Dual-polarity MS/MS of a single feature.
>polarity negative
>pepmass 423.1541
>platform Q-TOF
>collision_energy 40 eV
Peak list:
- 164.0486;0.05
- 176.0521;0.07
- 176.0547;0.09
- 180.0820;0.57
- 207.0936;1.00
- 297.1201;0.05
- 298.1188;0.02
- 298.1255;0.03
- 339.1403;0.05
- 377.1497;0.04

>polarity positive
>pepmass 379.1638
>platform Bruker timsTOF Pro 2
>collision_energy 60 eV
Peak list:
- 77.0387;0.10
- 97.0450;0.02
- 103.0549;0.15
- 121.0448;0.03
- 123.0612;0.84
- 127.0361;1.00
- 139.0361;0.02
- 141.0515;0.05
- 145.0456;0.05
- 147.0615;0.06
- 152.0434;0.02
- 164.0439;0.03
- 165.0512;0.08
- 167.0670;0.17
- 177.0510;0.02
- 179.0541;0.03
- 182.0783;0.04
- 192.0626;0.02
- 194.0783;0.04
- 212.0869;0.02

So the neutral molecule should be 378.1559 from 423.1541 as [M+HCOO]-, 378.1565 from 379.1638 as [M+H]+.
1. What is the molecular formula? C20H21F3N2O2
2. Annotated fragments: from the [M+HCOO]- precursor, 377.1497 C20H20F3N2O2-; 297.1201 C18H15F2N2-; 207.0936 C11H12FN2O-; 176.0521 C10H7FNO-
3. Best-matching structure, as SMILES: Cc1ccc(CNC(=O)CN2CC(O)CC2c2cc(F)ccc2F)cc1F
